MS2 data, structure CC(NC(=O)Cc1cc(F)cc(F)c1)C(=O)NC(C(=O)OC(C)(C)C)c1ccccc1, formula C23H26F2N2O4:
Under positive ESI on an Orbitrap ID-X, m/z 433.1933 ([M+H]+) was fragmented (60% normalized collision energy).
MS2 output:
BIG PEAKS [over 30%]	44.0494 / 106.0649 / 107.0489 / 135.0439
MID-SIZE PEAKS [5 to 30%]	79.0540 / 127.0352
SMALL PEAKS [up to 5%]	95.0489 / 152.0705
